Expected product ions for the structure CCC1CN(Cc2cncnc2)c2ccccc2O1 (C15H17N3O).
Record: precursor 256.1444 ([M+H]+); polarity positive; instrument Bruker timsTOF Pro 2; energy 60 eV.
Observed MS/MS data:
130.0650:100 = C9H8N+; 129.0577:83 = C9H7N+; 141.0575:52 = C10H7N+; 120.0445:49 = C7H6NO+; 159.0680:49 = C10H9NO+; 140.0503:45 = C10H6N+; 103.0542:38 = C8H7+; 128.0494:35 = C9H6N+; 146.0610:31 = C9H8NO+; 156.0683:30; 118.0657:29 = C8H8N+; 185.0724:28 = C11H9N2O+; 115.0536:28 = C9H7+; 114.0465:28 = C9H6+; 173.0704:28; 158.0600:28 = C10H8NO+; 184.0754:27; 102.0466:24 = C8H6+; 155.0607:24
CCS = 156.4
